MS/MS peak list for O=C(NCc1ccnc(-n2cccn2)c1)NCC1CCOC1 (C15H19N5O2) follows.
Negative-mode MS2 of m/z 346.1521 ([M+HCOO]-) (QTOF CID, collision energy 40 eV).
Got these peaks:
m/z	Rel. Int. (%)	Annotation
67.031	5	C3H3N2-
117.046	10	C7H5N2-
144.057	100	C8H6N3-
146.072	10	C8H8N3-
173.082	6
199.062	6	C10H7N4O-
300.145	3	C15H18N5O2-
